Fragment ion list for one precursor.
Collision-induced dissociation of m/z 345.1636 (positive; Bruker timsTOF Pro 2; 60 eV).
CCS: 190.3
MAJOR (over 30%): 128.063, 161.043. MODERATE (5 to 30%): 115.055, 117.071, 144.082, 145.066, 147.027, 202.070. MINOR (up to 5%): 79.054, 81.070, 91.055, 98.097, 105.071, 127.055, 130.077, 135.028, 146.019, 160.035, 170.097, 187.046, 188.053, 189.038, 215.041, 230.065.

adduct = [M+H]+
neutral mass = 344.1558
precursor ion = C19H25N2O2S+
fragments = 202.070 C12H12NS+, 98.097 C6H12N+, 91.055 C7H7+
formula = C19H24N2O2S
rdbe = 9
groups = amide; alcohol; benzene ring; pyrrolidine; thiazole
smiles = CCC1CN(C(=O)Cc2sc(C)nc2-c2ccc(C)cc2)CC1O
